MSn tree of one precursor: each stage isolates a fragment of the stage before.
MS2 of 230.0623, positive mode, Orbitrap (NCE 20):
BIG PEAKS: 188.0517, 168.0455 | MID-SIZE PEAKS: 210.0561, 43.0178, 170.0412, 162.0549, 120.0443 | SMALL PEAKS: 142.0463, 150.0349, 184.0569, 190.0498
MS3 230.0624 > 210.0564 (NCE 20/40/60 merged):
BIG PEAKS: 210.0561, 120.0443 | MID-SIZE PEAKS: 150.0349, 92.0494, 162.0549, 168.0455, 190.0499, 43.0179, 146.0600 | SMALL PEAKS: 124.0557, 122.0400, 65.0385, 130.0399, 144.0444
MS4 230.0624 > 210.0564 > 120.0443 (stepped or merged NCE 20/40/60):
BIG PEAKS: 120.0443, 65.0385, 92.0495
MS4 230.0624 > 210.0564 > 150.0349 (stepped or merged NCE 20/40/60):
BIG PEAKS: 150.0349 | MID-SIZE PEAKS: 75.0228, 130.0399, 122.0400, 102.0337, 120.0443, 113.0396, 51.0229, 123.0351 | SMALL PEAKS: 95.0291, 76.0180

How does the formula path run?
C10H10F2NO3+ -(FH)-> C10H9FNO3+ -(C3H3FO2)-> C7H6NO+
C10H10F2NO3+ -(FH)-> C10H9FNO3+ -(C2H4O2)-> C8H5FNO+
Q: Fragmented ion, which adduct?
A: [M+H]+
Q: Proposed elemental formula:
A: C10H9F2NO3
Q: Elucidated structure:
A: CC(=O)Nc1ccccc1C(F)(F)C(=O)O
